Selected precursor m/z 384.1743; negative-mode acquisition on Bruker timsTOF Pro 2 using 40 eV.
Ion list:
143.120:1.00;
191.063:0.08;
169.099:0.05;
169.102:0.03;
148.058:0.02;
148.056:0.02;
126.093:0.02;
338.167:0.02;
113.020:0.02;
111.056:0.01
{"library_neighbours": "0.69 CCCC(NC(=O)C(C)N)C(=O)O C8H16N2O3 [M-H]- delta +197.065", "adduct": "[M+HCOO]-", "neutral_mass": "339.1758", "candidate_formulas": "C17H23F2N3O2 (+0.8 ppm), C10H20F3N9O (+5.3 ppm), C12H26FN5O3S (+6.1 ppm), C11H26ClN7O3 (-7.3 ppm), C15H31ClNO3P (+9.1 ppm); 32 CHNOPSFCl formulas within 10 ppm", "formula": "C17H23F2N3O2", "smiles": "Fc1ccc(F)c2c1CCN(C(=O)NCCNC(=O)C(C)(C)C)C2"}
